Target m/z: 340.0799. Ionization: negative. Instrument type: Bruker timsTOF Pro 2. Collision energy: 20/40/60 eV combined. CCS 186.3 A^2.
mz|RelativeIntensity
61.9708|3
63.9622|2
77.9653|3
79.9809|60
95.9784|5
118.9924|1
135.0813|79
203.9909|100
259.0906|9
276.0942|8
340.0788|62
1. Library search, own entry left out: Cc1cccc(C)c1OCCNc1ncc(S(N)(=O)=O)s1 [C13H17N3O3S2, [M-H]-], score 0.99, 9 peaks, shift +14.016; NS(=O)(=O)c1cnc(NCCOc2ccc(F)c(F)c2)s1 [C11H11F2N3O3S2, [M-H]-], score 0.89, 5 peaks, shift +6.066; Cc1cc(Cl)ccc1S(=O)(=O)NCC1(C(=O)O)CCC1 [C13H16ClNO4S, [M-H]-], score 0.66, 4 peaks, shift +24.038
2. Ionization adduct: [M-H]-
3. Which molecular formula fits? C14H19N3O3S2
4. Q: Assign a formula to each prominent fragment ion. 259.0906 C14H15N2OS-, 203.9909 C5H6N3O2S2-, 135.0813 C9H11O-, 95.9784 C3N2S-, 79.9809 H2NO2S-
5. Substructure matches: sulfonamide, benzene ring, thiazole
6. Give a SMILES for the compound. CC(C)c1ccccc1OCCNc1ncc(S(N)(=O)=O)s1
